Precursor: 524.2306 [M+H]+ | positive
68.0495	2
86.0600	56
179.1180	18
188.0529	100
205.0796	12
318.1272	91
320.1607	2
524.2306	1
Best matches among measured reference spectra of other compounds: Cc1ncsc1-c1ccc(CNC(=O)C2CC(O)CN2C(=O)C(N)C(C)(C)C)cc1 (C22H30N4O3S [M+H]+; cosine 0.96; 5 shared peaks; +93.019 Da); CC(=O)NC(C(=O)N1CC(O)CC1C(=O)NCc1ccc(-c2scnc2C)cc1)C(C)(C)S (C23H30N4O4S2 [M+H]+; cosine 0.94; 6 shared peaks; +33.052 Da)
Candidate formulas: C19H31F6N5O5 (+0.7 ppm), C19H35Cl2F4N7O (+3.2 ppm), C27H33N5O4S (-3.8 ppm); 149 CHNOPSFCl formulas within 5 ppm
Candidate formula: C27H33N5O4S
Major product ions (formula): 318.1272 C16H20N3O2S+, 205.0796 C11H13N2S+, 188.0529 C11H10NS+, 179.1180 C10H15N2O+, 86.0600 C4H8NO+
Any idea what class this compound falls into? Amino acids, peptides, and analogues
Structure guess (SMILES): C(NC(=O)C1(C#N)CC1)(C(=O)N1CC(O)CC1C(=O)NCc1ccc(-c2scnc2C)cc1)C(C)(C)C
MS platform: Orbitrap ID-X
Which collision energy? 30% (normalized)
